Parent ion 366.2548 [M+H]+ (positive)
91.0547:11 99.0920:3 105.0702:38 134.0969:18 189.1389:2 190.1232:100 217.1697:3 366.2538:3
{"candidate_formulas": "C23H31N3O (+2.2 ppm), C13H32FN9S (-2.8 ppm), C22H36ClNO (-2.8 ppm), C16H28FN9 (+6.4 ppm), C16H36N3O4P (+8.7 ppm); 17 CHNOPSFCl formulas within 10 ppm", "formula": "C23H31N3O", "smiles": "Cc1ccc(CC(=O)NCCCN2CCN(Cc3ccccc3)CC2)cc1", "instrument": "Bruker timsTOF Pro 2", "collision_energy": "40 eV", "ccs": "197.6"}
